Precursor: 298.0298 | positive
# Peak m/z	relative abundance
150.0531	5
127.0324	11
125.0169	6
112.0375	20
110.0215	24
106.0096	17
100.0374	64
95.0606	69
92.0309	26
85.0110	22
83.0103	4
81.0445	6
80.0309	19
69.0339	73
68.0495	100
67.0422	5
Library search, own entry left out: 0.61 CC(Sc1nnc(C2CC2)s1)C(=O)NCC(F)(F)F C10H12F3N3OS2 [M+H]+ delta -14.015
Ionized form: [M+H]+
Enter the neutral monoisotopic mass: 297.0217
Possible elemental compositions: C11H6ClF2N5O (-1.2 ppm), C9H10F3N3OS2 (+2.6 ppm), C7H15F3NO2PS2 (-2.9 ppm), C9H11ClF2N3O2P (-6.8 ppm); 61 CHNOPSFCl formulas within 10 ppm
What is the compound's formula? C9H10F3N3OS2
Detected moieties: amide; thioether; trifluoromethyl
Proposed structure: O=C(CSc1nnc(C2CC2)s1)NCC(F)(F)F
Best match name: 2-[(5-cyclopropyl-1,3,4-thiadiazol-2-yl)sulfanyl]-N-(2,2,2-trifluoroethyl)acetamide
Instrument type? Bruker timsTOF Pro 2
CE: 60 eV
Collision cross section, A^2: 160.7
